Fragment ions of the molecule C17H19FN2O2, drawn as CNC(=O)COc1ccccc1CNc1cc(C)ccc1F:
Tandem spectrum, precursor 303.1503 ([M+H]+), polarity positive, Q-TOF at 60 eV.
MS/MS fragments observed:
- Big peaks (> 30 %): 77.0398, 91.0553, 107.0504
- Mid-size peaks (5–30 %): 72.0467, 79.0553, 109.0659, 120.0453, 121.0656, 134.0607
- Small peaks (≤ 5 %): 94.0420, 118.0663, 119.0493, 138.0720, 147.0446
Ion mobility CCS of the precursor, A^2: 168.1
